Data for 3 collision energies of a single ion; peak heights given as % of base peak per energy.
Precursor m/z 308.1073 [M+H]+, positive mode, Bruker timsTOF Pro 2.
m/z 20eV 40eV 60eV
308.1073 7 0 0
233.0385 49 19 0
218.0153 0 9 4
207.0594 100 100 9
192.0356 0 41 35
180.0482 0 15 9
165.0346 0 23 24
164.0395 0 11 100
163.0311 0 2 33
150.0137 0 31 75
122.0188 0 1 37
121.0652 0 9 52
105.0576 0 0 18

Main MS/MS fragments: 233.0385 C11H9N2O2S+, 207.0594 C10H11N2OS+, 192.0356 C9H8N2OS+, 163.0311 C8H7N2S+, 150.0137 C6H4N3S+. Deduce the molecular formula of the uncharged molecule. C14H17N3O3S. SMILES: c1cc(-c2csc(NC(=O)NC(C)CO)n2)ccc1OC.
